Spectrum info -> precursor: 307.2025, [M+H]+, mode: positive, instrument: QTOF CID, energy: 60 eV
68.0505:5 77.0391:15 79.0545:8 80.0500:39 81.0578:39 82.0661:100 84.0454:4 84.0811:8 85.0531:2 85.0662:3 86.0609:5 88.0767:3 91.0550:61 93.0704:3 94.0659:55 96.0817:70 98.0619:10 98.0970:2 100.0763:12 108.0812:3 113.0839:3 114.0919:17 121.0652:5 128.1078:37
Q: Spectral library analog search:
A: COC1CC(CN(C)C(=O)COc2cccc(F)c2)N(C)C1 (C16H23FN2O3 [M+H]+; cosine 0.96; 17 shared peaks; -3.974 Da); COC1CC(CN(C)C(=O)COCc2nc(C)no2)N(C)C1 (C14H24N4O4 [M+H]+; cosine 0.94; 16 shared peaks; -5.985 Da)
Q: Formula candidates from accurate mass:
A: C17H26N2O3 (+2.9 ppm), C16H31ClO3 (-3.1 ppm), C12H27ClN6O (+5.7 ppm); 14 CHNOPSFCl formulas within 10 ppm
Q: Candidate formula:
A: C17H26N2O3
Q: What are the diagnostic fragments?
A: 77.0391 = phenyl
Q: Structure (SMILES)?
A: COC1CC(CN(C)C(=O)COc2cccc(C)c2)N(C)C1
